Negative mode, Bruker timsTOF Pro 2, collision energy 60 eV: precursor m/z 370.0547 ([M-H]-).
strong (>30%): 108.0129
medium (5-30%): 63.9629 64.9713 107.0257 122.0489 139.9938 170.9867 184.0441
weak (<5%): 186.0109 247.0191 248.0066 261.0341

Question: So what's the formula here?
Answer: C14H17N3O5S2
Question: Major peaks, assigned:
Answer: 184.0441 C8H10NO2S-; 122.0489 C6H6N2O-; 108.0129 C2H6NO2S-
Question: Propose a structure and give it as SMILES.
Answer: COc1ccc(NS(=O)(=O)c2cccc(S(=O)(=O)N(C)C)c2)cn1
